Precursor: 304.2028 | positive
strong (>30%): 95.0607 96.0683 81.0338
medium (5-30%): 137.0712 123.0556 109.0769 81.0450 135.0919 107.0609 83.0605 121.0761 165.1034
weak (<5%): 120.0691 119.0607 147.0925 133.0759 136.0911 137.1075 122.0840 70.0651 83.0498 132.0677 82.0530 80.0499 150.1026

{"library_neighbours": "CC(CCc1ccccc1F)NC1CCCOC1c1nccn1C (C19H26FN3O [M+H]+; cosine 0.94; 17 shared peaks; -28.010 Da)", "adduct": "[M+H]+", "formula": "C17H25N3O2", "precursor_ion": "C17H26N3O2+", "rdbe": "7", "smiles": "CC(CCc1ccco1)NC1CCCOC1c1nccn1C", "instrument": "Bruker timsTOF Pro 2", "collision_energy": "60 eV", "ccs": "166.8"}
